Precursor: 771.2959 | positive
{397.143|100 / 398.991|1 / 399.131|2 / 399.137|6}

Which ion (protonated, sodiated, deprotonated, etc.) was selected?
[2M+Na]+
Identify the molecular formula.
C17H22N6O2S
Instrument:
Bruker timsTOF Pro 2
Which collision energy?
60 eV
Collision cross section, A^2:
258.0
